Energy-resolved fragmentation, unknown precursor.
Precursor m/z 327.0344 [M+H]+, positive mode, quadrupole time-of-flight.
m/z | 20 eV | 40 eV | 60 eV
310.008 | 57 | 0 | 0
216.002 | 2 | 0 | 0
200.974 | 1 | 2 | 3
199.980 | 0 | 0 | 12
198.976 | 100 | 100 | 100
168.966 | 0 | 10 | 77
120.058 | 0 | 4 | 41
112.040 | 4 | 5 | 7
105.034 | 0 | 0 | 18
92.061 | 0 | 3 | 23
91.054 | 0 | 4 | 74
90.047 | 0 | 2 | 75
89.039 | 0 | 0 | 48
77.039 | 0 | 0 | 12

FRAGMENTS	310.008 C13H13BrNO3+, 198.976 C8H8BrO+, 168.966 C7H6Br+, 120.058 C8H8O+, 105.034 C7H5O+, 91.054 C7H7+, 90.047 C7H6+, 89.039 C7H5+
FORMULA	C13H15BrN2O3
SMILES	C1C(C(N)=O)C1C(=O)NCc1cc(Br)cc(OC)c1
